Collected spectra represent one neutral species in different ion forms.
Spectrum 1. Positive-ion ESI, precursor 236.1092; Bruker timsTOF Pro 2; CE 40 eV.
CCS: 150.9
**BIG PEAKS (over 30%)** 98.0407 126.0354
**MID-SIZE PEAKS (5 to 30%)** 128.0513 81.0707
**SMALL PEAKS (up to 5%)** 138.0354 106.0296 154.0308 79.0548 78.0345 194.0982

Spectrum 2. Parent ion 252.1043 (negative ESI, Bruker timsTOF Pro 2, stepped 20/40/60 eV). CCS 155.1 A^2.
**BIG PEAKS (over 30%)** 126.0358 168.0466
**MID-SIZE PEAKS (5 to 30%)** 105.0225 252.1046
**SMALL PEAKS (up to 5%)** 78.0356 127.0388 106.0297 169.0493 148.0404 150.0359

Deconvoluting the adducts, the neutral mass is 253.1125 from 236.1092 as [M+H-H2O]+, 253.1116 from 252.1043 as [M-H]-.
formula	C13H16FNO3
fragments	from the [M+H-H2O]+ precursor, 138.0354 C7H5FNO+; 128.0513 C6H7FNO+; 126.0354 C6H5FNO+; 98.0407 C5H5FN+; 81.0707 C6H9+
smiles	O=C(CC1(O)CCCC1)Nc1c(O)cccc1F
